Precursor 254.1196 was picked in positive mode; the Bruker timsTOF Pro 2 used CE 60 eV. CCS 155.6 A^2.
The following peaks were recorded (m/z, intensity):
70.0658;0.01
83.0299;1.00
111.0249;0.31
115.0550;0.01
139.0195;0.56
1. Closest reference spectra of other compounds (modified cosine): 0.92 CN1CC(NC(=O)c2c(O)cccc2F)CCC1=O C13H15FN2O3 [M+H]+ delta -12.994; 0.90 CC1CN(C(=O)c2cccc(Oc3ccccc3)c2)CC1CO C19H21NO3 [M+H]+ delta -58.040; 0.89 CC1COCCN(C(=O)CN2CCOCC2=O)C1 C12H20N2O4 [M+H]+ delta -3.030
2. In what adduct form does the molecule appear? [M+H]+
3. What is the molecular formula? C13H16FNO3
4. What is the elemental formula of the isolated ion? C13H17FNO3+
5. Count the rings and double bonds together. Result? 6
6. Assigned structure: CCOC1CC(NC(=O)c2ccc(F)cc2O)C1
